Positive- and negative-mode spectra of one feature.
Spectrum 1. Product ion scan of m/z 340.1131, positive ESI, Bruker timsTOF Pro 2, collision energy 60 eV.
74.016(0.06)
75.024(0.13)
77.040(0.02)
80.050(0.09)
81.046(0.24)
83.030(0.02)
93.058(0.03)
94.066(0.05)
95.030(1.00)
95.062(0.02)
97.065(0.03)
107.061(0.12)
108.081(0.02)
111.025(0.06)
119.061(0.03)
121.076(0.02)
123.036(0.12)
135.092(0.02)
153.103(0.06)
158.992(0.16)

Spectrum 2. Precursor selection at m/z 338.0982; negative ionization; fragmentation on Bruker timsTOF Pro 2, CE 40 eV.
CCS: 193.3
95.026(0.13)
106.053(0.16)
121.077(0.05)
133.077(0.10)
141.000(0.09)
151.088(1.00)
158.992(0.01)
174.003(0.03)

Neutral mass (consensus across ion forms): 339.1058 from 340.1131 as [M+H]+, 339.1055 from 338.0982 as [M-H]-
1. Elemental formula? C15H18FN3O3S
2. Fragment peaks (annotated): from the [M-H]- precursor, 174.003 C6H5FNO2S-, 151.088 C8H11N2O-, 133.077 C8H9N2-, 121.077 C7H9N2-
3. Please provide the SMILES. C1(CNS(=O)(=O)c2ccccc2F)CCCOC1c1cn[nH]c1
4. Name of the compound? 2-fluoro-N-{[(2R,3S)-2-(1H-pyrazol-4-yl)oxan-3-yl]methyl}benzene-1-sulfonamide
